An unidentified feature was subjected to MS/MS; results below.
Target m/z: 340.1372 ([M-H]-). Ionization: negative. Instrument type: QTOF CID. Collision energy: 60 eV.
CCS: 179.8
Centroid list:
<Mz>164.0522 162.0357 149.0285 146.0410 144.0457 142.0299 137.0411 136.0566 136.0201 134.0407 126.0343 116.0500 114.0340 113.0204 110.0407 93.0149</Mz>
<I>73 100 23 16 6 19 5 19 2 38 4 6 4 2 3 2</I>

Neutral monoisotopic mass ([M-H]-): 340.1372 + 1.0073 = 341.1445 Da
We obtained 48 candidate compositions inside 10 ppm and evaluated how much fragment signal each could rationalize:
C17H21F2NO4 +1.8 ppm, 100%
C18H17F2N5 -2.1 ppm, 100%
C13H20FN7OS +3.1 ppm, 100%
C15H18F3N5O -5.5 ppm, 100%
The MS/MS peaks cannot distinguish C17H21F2NO4 from C18H17F2N5. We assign C17H21F2NO4 (+1.8 ppm error, RDBE 7).
So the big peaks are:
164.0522 C9H7FNO-, loss of C8H13FO3
162.0357 C9H5FNO-, loss of C8H15FO3
146.0410 C9H5FN-, loss of C8H15FO4
144.0457 C9H6NO-, loss of C8H14F2O3
142.0299 C9H4NO-, loss of C8H16F2O3
136.0566 C8H7FN-, loss of C9H13FO4
134.0407 C8H5FN-, loss of C9H15FO4
Match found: C17H21F2NO4 / O=C(CCc1ccc(F)cc1F)NCC(C(=O)O)C1CCOCC1
